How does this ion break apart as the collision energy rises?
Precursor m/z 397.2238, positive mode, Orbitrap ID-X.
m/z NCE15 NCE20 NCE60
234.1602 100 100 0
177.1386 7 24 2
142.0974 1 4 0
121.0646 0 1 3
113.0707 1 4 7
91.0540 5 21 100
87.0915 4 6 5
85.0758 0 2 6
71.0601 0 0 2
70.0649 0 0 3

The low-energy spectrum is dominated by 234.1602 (C13H20N3O+), the high-energy spectrum by 91.0540 (C7H7+).
1. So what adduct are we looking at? [M+H]+
2. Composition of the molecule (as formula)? C22H28N4O3
3. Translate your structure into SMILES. COc1cccc(CNC(=O)N2CCN(C(=O)N(C)Cc3ccccc3)CC2)c1
